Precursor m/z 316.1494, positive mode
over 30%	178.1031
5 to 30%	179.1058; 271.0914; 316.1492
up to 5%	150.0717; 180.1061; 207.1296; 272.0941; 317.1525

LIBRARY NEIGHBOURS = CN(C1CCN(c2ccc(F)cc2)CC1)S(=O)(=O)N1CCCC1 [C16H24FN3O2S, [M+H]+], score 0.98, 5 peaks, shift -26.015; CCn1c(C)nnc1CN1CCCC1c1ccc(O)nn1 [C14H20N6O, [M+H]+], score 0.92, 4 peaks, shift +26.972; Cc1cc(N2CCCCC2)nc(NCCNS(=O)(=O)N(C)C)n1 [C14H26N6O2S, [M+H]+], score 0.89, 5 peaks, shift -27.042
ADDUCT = [M+H]+
CANDIDATE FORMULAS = C14H22FN3O2S (+1.4 ppm), C13H21N3O6 (-2.9 ppm), C14H19F2N3O3 (+8.5 ppm), C12H26ClNO6 (-8.7 ppm); 34 CHNOPSFCl formulas within 10 ppm
FORMULA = C14H22FN3O2S
FRAGMENTS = 271.0914 C12H16FN2O2S+; 178.1031 C11H13FN+
GROUPS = aniline nitrogen; sulfonamide; benzene ring; piperidine; aryl fluoride
NAME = {[1-(4-fluorophenyl)piperidin-4-yl](methyl)sulfamoyl}dimethylamine
SMILES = CN(C)S(=O)(=O)N(C)C1CCN(c2ccc(F)cc2)CC1
INSTRUMENT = Bruker timsTOF Pro 2
COLLISION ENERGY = 20 eV
CCS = 166.0
